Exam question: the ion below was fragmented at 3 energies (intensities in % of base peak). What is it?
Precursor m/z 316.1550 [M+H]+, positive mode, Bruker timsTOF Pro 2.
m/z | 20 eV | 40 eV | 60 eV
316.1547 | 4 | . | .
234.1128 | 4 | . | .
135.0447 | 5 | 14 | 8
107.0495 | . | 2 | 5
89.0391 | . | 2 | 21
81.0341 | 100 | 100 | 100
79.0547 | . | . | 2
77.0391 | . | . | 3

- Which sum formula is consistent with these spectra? C18H21NO4
- Suggested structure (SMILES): O=C(c1ccc(CO)cc1)N(Cc1ccco1)CC1CCCO1
